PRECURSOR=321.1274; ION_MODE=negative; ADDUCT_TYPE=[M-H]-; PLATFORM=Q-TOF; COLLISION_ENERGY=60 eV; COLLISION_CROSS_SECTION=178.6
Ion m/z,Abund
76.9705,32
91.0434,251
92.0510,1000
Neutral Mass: 322.1351
Formula: C16H22N2O3S
Precursor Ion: C16H21N2O3S-
Fragments: 92.0510 C6H6N-; 91.0434 C6H5N-; 76.9705 CHO2S-
Smiles: O=C(NCCS(=O)(=O)Nc1ccccc1)C1C2CCCCC21
